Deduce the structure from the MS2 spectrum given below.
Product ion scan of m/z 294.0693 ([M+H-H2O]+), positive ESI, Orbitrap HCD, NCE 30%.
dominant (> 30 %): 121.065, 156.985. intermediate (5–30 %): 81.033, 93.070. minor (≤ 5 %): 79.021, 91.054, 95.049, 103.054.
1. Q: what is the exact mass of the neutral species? 311.0724
2. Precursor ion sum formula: C15H14ClFNO2+
3. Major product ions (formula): 156.985 C7H3ClFO+; 121.065 C8H9O+; 93.070 C7H9+
4. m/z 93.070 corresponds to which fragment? C7H9+
5. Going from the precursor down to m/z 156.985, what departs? C8H11NO
6. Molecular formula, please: C15H15ClFNO3
7. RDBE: 8
8. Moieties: amide, alcohol, benzene ring, furan, aryl fluoride, aryl chloride
9. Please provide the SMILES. CC(O)(CNC(=O)c1c(F)cccc1Cl)Cc1ccco1
